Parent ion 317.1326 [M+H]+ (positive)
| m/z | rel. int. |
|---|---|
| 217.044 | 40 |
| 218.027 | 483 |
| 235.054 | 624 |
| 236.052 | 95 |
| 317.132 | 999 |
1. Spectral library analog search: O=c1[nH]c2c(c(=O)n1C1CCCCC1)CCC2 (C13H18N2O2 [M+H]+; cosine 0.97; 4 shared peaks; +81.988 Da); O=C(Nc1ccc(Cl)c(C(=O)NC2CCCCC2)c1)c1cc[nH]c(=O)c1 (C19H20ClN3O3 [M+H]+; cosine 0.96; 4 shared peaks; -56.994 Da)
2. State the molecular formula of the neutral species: C17H20N2O2S
3. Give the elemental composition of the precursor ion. C17H21N2O2S+
4. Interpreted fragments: 235.054 C11H11N2O2S+, 218.027 C11H8NO2S+, 217.044 C11H9N2OS+
5. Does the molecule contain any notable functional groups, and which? amide, methoxy, benzene ring, thiazole
6. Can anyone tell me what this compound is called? N-cyclohexyl-2-(2-methoxyphenyl)-1,3-thiazole-4-carboxamide
7. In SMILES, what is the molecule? C1CCC(NC(=O)c2csc(-c3ccccc3OC)n2)CC1
8. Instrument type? Bruker timsTOF Pro 2
9. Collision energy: 20 eV
10. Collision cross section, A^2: 178.9
